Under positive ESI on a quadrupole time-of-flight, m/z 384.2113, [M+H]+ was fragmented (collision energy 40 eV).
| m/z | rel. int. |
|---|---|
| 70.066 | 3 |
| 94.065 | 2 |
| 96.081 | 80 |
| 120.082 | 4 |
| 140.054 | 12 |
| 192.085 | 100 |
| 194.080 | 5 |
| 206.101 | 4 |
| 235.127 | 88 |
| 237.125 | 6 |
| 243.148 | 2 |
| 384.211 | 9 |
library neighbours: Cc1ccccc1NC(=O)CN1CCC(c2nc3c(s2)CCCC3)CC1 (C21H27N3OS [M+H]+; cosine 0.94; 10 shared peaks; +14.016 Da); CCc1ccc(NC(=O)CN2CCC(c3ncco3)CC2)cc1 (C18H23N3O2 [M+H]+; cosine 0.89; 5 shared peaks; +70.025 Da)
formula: C22H29N3OS
fragments: 235.127 C13H19N2S+, 206.101 C12H16NS+, 192.085 C11H14NS+, 140.054 C7H10NS+, 96.081 C6H10N+
smiles: Cc1cccc(C)c1NC(=O)CN1CCC(c2nc3c(s2)CCCC3)CC1
name: N-(2,6-dimethylphenyl)-2-[4-(4,5,6,7-tetrahydro-1,3-benzothiazol-2-yl)piperidin-1-yl]acetamide
